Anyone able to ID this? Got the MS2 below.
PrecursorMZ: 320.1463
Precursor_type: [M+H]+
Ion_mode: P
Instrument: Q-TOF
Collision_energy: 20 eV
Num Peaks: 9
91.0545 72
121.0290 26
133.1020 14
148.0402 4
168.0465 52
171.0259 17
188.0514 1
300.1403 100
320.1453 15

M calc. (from [M+H]+): 320.1463 - 1.0073 = 319.1390 Da
Of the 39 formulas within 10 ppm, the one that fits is C18H19F2NO2 (+2.0 ppm, RDBE 9).
My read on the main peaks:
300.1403 C18H19FNO2+, loss of hydrogen fluoride (FH)
171.0259 C8H5F2O2+, loss of C10H15N
168.0465 C8H7FNO2+, loss of C10H13F
121.0290 C7H5O2+, loss of C11H15F2N
91.0545 C7H7+, loss of C11H13F2NO2; benzyl/tropylium
Fragment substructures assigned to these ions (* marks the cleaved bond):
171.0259 *C(=O)c1ccccc1OC(F)F
121.0290 *Oc1ccccc1C(*)=O
91.0545 *C(*)c1ccccc1
Compound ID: 2-(difluoromethoxy)-N-(2-phenylbutyl)benzamide; molecular formula C18H19F2NO2; SMILES N(CC(CC)c1ccccc1)C(=O)c1ccccc1OC(F)F
